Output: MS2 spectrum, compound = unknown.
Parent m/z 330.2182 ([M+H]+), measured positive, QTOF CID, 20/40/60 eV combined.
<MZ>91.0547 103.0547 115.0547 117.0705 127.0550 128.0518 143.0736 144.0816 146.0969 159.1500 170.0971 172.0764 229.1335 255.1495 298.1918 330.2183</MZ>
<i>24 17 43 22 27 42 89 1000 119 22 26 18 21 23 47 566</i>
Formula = C19H27N3O2
Smiles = COCCN1CCCN(C(=O)Cn2cc(C)c3ccccc32)CC1
